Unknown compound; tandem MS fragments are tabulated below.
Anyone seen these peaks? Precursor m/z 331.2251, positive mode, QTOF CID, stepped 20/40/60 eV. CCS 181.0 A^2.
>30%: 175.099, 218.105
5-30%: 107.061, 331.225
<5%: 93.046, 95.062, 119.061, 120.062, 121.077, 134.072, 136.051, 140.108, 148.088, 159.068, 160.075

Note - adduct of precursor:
[M+H]+
How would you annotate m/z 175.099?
C9H11N4+
Suggest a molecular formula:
C17H26N6O
Compute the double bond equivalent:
8
Which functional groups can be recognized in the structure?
urea, piperidine, imidazole
Deduced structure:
c1(C(NC(=O)N2CCCC(C)(C)C2)c2nccn2C)nccn1C
